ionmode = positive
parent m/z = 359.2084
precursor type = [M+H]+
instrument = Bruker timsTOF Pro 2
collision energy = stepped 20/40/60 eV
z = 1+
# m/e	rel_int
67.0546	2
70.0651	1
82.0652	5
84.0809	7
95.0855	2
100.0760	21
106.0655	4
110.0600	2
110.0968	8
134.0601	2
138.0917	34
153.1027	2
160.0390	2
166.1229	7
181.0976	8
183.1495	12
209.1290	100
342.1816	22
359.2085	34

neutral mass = 358.2005
precursor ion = C19H27N4O3+
neutral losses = H3N (ammonia) to 342.1816
formula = C19H26N4O3
rdbe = 9
groups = amide, lactam, urea, benzene ring, piperidine
smiles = NC(=O)c1ccc(CNC(=O)N2CCC(N3CCCCC3=O)CC2)cc1
